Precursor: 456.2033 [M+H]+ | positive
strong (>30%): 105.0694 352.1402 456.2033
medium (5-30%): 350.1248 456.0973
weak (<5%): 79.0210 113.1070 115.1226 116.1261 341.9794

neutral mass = 455.1957
candidate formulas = C26H25N5O3 (+0.6 ppm), C13H32F2N5O8P (+0.8 ppm), C21H34ClF3NO2P (-1.7 ppm), C24H30N3O4P (-3.0 ppm); 84 CHNOPSFCl formulas within 5 ppm
formula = C26H25N5O3
fragments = 352.1402 C18H18N5O3+, 350.1248 C18H16N5O3+, 105.0694 C8H9+
rdbe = 17
smiles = Cc1c(C)n2c3c(=O)n(CC(=O)c4ccccc4)c(=O)n(C)c3nc2n1C(C)c1ccccc1
instrument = Orbitrap ID-X
collision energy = NCE 20%
